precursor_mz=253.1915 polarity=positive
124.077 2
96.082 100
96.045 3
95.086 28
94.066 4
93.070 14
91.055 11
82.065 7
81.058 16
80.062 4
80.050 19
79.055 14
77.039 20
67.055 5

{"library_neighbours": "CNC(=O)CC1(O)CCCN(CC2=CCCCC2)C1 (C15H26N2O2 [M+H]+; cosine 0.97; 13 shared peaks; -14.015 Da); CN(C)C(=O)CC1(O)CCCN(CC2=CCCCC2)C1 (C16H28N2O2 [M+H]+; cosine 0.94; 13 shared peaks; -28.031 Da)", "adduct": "[M+H]+", "neutral_mass": "252.1838", "formula": "C14H24N2O2", "smiles": "NC(=O)CC1(O)CCCN(CC2=CCCCC2)C1", "instrument": "Bruker timsTOF Pro 2", "collision_energy": "60 eV", "ccs": "159.2"}
